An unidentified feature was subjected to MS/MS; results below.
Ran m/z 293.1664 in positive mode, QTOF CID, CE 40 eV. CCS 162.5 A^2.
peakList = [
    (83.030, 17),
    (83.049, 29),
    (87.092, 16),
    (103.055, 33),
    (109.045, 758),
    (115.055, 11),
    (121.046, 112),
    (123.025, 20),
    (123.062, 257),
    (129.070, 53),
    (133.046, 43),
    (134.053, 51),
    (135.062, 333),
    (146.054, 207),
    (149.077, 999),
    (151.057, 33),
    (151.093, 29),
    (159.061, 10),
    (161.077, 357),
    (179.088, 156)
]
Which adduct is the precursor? [M+H]+
Determine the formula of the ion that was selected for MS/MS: C16H22FN2O2+
How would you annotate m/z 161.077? C11H10F+
Composition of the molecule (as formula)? C16H21FN2O2
Known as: (3S)-1-[4-(3-fluorophenyl)oxane-4-carbonyl]pyrrolidin-3-amine
Proposed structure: NC1CCN(C(=O)C2(c3cccc(F)c3)CCOCC2)C1
